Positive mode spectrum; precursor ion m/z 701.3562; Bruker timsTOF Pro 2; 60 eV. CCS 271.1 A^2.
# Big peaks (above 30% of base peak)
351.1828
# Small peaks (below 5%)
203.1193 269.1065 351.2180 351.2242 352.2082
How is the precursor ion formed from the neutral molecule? [2M+H]+. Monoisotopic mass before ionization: 350.1743. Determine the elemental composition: C20H22N4O2. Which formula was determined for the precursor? C40H45N8O4+. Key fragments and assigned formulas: 351.1828 C20H23N4O2+. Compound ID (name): 6-(azepan-1-yl)-N-(3-oxo-2,3-dihydro-1H-isoindol-5-yl)pyridine-3-carboxamide. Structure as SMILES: O=C(Nc1ccc2c(c1)C(=O)NC2)c1ccc(N2CCCCCC2)nc1.
